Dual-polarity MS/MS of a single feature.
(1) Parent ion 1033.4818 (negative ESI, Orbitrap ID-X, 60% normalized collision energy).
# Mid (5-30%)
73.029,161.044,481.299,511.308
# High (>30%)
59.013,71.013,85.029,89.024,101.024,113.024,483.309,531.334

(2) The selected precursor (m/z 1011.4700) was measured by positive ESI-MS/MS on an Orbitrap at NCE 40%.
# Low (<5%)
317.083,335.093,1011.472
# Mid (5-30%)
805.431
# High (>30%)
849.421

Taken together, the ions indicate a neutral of 988.4836 from 1033.4818 as [M+HCOO]-, 988.4808 from 1011.4700 as [M+Na]+.
formula: C48H76O21
fragments: from the [M+Na]+ precursor, 849.421 C42H66NaO16+
np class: Terpenoids > Triterpenoids > Oleanane triterpenoids
smiles: COC(=O)C1(C)CCC2(C(=O)OC3OC(CO)C(O)C(O)C3O)CCC3(C)C(=CCC4C5(C)CC(O)C(OC6OCC(OC7OC(CO)C(O)C(O)C7O)C(O)C6O)C(C)(CO)C5CCC43C)C2C1
name: Esculentoside H
reported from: Phytolacca americana, Phytolacca acinosa and others
